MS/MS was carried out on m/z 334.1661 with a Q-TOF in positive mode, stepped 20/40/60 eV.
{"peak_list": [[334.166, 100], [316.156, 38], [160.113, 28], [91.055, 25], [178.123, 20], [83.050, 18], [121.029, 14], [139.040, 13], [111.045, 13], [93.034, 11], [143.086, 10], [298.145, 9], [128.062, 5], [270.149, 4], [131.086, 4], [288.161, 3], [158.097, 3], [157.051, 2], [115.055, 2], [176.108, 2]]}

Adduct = [M+H]+
Neutral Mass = 333.1576
Precursor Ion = C18H24NO5+
Fragments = 316.156 C18H22NO4+; 160.113 C11H14N+; 91.055 C7H7+
Neutral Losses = H2O (water) to 316.156
Formula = C18H23NO5
Rdbe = 8
Groups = amide, alcohol, benzene ring, pyrrolidine
Smiles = O=C(C1=CC(O)C(O)C(O)C1)N1CCC(CO)(c2ccccc2)C1
Name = (1R,2S,3R)-5-[3-(hydroxymethyl)-3-phenylpyrrolidine-1-carbonyl]cyclohex-4-ene-1,2,3-triol
